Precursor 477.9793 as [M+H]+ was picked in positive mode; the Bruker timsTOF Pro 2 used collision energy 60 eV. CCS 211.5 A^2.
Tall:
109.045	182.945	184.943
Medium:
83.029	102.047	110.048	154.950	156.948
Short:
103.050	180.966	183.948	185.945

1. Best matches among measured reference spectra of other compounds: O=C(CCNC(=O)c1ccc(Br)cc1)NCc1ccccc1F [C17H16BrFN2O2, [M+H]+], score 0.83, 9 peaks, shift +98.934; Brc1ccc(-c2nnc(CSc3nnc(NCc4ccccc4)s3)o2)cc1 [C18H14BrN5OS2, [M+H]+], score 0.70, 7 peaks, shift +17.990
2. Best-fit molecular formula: C18H13BrFN5OS2
3. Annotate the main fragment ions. 109.045 C7H6F+
4. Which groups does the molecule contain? thioether, benzene ring, aryl fluoride, aryl bromide
5. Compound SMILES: Fc1ccc(CNc2nnc(SCc3nnc(-c4ccc(Br)cc4)o3)s2)cc1
